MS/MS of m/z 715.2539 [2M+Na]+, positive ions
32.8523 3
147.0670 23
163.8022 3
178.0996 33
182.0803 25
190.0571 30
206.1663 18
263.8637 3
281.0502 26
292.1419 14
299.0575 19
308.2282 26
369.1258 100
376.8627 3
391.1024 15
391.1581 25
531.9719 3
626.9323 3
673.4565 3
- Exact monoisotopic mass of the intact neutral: 346.1329
- State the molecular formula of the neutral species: C18H19FN2O4
- Formula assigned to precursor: C36H38F2N4NaO8+
- Does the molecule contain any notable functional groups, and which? carboxylic acid; amide; methoxy; benzene ring; pyrrolidine; aryl fluoride
- Assigned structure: Fc1ccc(-c2c[nH]cc2C(=O)N2CCC(COC)(C(=O)O)C2)cc1
- Which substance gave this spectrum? 1-[4-(4-fluorophenyl)-1H-pyrrole-3-carbonyl]-3-(methoxymethyl)pyrrolidine-3-carboxylic acid
- MS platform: Bruker timsTOF Pro 2
- Collision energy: 60 eV
- Collision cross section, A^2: 248.3
